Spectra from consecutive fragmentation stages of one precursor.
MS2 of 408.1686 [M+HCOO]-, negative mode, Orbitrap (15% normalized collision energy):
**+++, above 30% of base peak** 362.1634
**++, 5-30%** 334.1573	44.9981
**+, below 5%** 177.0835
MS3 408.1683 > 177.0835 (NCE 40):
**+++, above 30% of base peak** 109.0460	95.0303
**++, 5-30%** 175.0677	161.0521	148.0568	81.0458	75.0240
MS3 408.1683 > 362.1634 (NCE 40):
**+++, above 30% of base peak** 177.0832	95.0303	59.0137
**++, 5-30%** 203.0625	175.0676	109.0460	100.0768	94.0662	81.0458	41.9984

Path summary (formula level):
C18H23FN5O5- -(CH2O2)-> C17H21FN5O3-
Which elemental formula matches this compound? C17H22FN5O3
Write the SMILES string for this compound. Cc1c(NC(=O)N2CC(C)OC(CO)C2)nnn1Cc1cccc(F)c1
